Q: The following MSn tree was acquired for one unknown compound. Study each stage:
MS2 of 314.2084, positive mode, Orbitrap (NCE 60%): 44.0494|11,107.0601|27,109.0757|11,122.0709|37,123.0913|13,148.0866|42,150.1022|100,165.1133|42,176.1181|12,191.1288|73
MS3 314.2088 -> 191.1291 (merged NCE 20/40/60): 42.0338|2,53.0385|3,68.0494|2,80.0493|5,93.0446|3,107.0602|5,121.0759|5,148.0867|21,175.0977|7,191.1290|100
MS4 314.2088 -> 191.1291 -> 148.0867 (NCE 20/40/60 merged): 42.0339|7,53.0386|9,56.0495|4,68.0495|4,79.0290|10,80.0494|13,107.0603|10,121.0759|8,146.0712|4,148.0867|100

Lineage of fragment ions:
C16H24N7+ -(C6H9N3)-> C10H15N4+ -(C2H5N)-> C8H10N3+
Adduct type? [M+H]+. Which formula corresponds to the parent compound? C16H23N7. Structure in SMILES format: Cc1cc(N2CCN(c3ccc(N(C)C)nn3)CC2)nc(C)n1.
